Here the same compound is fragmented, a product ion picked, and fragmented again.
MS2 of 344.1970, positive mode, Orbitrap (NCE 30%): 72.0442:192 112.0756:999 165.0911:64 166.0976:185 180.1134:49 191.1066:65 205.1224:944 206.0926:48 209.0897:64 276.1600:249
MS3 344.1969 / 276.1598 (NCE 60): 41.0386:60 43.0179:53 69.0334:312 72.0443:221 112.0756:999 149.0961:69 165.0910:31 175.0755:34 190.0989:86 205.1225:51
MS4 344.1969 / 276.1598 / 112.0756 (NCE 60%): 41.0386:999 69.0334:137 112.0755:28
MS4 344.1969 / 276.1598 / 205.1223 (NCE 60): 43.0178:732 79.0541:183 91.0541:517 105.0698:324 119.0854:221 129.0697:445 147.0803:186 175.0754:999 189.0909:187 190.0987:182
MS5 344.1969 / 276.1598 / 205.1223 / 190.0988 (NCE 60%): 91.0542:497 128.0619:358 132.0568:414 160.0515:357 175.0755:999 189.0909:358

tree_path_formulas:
C19H26N3O3+, minus C3H4N2 gives C16H22NO3+, minus C10H12O2 gives C6H10NO+
C19H26N3O3+, minus C3H4N2 gives C16H22NO3+, minus C3H5NO gives C13H17O2+, minus CH3 gives C12H14O2+
adduct: [M+H]+
formula: C19H25N3O3
smiles: O=C(NCCn1cccn1)C1(C)CCc2c(C)c(O)c(C)c(C)c2O1
